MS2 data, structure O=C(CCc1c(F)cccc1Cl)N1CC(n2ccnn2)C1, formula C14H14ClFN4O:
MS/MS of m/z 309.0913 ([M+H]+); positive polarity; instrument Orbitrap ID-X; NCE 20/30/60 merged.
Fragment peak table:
strong (>30%): 56.049 157.021 125.082 139.097 309.092 143.006 70.065
medium (5-30%): 137.015 121.044 97.076 68.049 185.017 102.046
